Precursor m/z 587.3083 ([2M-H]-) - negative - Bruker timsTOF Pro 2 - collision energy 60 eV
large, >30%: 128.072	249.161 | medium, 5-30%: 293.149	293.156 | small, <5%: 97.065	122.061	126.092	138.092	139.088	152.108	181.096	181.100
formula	C15H22N2O4
smiles	Cc1noc(C)c1C(C)CC(=O)N1CCCC(C(=O)O)C1
